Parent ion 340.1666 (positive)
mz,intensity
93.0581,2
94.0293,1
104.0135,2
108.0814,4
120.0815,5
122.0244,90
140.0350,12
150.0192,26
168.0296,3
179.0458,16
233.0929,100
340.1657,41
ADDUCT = [M+H]+
FORMULA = C19H21N3O3
FRAGMENTS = 233.0929 C12H13N2O3+, 150.0192 C7H4NO3+, 122.0244 C6H4NO2+
SMILES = CN(c1ccccc1)C1CCN(C(=O)c2ccnc(C(=O)O)c2)CC1
INSTRUMENT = Bruker timsTOF Pro 2
COLLISION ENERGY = 20/40/60 eV combined
CCS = 178.7
